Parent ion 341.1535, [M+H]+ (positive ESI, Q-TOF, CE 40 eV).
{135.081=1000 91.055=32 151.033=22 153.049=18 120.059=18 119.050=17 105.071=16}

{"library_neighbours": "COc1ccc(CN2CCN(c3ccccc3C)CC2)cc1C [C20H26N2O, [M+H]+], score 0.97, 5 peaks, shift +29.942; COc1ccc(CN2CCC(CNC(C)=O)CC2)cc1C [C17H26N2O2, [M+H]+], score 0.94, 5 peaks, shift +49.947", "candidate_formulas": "C16H24N2O4S (+1.6 ppm), C9H21F5N6S (-1.9 ppm), C14H29O5PS (-3.3 ppm), C17H17FN6O (+4.2 ppm); 58 CHNOPSFCl formulas within 10 ppm", "formula": "C16H24N2O4S", "fragments": "135.081 C9H11O+; 91.055 C7H7+", "rdbe": "6", "groups": "amide, sulfone, methoxy, secondary amine, benzene ring", "smiles": "COc1ccc(CN(C)C(=O)CC2CS(=O)(=O)CCN2)cc1C"}
